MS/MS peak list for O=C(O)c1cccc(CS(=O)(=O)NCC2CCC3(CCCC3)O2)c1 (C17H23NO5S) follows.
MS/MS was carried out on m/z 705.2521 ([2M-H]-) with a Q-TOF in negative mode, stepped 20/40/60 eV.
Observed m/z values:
352.123:100, 308.133:11, 218.086:10
